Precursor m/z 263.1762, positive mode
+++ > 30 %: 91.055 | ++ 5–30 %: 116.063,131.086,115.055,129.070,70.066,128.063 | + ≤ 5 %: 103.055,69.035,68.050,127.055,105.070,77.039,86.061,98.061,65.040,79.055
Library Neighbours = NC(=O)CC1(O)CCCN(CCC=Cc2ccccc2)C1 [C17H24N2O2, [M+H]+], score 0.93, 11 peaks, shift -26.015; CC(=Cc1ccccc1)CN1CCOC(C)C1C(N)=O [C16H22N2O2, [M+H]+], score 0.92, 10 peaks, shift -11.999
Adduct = [M+H]+
Formula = C15H22N2O2
Fragments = 131.086 C10H11+, 129.070 C10H9+, 116.063 C9H8+, 115.055 C9H7+, 91.055 C7H7+
Diagnostic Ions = 91.055 = benzyl/tropylium; 70.066 = pyrrolinium (proline/pyrrolidine immonium)
Smiles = O=C(NCC(CCO)c1ccccc1)C1CCNC1
Instrument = Bruker timsTOF Pro 2
Collision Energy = 60 eV
Ccs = 167.7
